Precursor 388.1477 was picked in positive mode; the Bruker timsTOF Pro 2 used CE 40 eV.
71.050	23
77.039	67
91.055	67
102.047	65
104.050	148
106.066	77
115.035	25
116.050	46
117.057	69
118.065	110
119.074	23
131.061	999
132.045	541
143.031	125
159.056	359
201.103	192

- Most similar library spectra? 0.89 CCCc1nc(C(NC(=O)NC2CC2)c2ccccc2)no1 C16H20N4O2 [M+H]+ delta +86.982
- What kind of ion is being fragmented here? [M+H]+
- What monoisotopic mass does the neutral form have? 387.1394
- From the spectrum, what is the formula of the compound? C20H19F2N3O3
- Can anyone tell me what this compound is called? 2-(2,4-difluorophenoxy)-N-[phenyl(5-propyl-1,2,4-oxadiazol-3-yl)methyl]acetamide
- Molecular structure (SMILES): CCCc1nc(C(NC(=O)COc2ccc(F)cc2F)c2ccccc2)no1
